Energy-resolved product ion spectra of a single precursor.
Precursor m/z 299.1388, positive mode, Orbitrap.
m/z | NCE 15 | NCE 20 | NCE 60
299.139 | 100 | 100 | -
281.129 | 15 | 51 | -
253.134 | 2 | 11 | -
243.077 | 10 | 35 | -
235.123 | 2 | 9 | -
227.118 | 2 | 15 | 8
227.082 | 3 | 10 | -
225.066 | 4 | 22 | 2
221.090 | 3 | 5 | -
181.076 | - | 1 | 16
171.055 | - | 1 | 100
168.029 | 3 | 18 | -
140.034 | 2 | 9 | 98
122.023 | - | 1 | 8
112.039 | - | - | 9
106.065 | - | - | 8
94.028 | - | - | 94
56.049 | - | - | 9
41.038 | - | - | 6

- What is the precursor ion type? [M+H]+
- Main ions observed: 281.129 C17H17N2O2+, 253.134 C16H17N2O+, 243.077 C13H11N2O3+, 227.118 C14H15N2O+, 225.066 C13H9N2O2+, 181.076 C12H9N2+, 94.028 C5H4NO+
- Which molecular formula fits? C17H18N2O3
- Putative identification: 6-[butyl(phenyl)carbamoyl]pyridine-2-carboxylic acid
- Structure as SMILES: O=C(c1cccc(C(=O)O)n1)N(CCCC)c1ccccc1
